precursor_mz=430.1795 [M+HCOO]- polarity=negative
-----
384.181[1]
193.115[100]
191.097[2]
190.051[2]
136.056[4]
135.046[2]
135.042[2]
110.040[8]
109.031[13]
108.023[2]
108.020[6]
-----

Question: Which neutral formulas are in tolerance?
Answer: C15H30Cl2FN5O (+0.4 ppm), C21H24FN3O3 (+2.9 ppm), C29H23N (-4.6 ppm), C17H30ClF2NO4 (-4.8 ppm); 73 CHNOPSFCl formulas within 10 ppm
Question: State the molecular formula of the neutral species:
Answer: C21H24FN3O3
Question: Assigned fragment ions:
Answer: 193.115 C11H14FN2-, 136.056 C8H7FN-, 110.040 C6H5FN-
Question: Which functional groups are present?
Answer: aniline nitrogen, urea, benzene ring, piperidine, aryl fluoride
Question: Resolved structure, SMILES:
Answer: c1(F)ccc(NC2CCN(C(=O)NCC3COc4ccccc4O3)CC2)cc1
Question: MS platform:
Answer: Bruker timsTOF Pro 2
Question: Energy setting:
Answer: 40 eV
Question: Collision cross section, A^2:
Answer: 208.3
